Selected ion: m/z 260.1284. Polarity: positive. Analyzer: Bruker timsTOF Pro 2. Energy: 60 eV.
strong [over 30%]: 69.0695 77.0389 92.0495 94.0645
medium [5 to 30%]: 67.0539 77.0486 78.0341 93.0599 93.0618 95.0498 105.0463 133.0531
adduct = [M+H-CH3OH]+
formula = C16H21NO4
smiles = COC(=O)CCOc1ccc(NC(=O)C2CCCC2)cc1
name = methyl 3-(4-cyclopentaneamidophenoxy)propanoate
